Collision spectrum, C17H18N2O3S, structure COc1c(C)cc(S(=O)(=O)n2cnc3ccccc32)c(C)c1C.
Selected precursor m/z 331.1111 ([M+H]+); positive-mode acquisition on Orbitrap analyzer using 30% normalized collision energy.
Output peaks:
**tall [> 30 %]** 121.1010,149.0960
**medium [5–30 %]** 93.0697,105.0698,119.0854,131.0854,165.0910,167.1067,177.1023,213.0581
**short [≤ 5 %]** 91.0541,121.0648,123.0803,133.0760,137.0959,147.0916
